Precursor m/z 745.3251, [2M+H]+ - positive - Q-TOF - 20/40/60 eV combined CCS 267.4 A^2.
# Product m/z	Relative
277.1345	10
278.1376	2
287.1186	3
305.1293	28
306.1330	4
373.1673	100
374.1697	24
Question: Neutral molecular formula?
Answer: C22H20N4O2
Question: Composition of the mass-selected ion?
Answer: C44H41N8O4+
Question: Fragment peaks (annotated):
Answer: 373.1673 C22H21N4O2+; 305.1293 C19H17N2O2+; 277.1345 C18H17N2O+
Question: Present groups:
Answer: amide, lactam, benzene ring, pyrrolidine, imidazole
Question: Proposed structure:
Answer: c1cccc2c1C1(CCN(C(=O)c3ccc(Cn4ccnc4)cc3)C1)C(=O)N2
